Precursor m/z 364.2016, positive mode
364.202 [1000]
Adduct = [M+H]+
Candidate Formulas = C22H25N3O2 (-1.0 ppm), C17H26ClN7 (+1.4 ppm), C17H25F4N3O (+2.6 ppm), C15H22FN9O (+3.3 ppm), C19H26FN3O3 (-4.1 ppm); 21 CHNOPSFCl formulas within 5 ppm
Formula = C22H25N3O2
Instrument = Orbitrap ID-X
Collision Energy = 20% (normalized)
